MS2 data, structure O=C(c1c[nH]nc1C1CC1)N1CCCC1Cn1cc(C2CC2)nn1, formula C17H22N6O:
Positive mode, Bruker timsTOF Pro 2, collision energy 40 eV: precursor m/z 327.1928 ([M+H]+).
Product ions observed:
large, 30-100%:
218.130
medium, 5-30%:
135.056, 107.061, 84.081
small, 0-5%:
80.050
Ion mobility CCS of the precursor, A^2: 177.5
